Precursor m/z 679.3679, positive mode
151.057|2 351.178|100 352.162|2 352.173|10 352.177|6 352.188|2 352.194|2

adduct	[2M+Na]+
formula	C18H24N4O2
instrument	Bruker timsTOF Pro 2
collision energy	40 eV
ccs	261.1
